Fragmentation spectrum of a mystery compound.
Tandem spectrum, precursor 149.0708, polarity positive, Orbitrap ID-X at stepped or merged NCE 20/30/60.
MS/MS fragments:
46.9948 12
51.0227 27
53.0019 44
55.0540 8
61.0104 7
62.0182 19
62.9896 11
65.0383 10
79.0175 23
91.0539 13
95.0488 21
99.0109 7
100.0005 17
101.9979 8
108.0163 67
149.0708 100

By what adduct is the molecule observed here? [M+H-H2O]+
Chemical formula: C8H10N2O2
Give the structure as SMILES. c1(C(=O)O)cc2n(n1)CCCC2
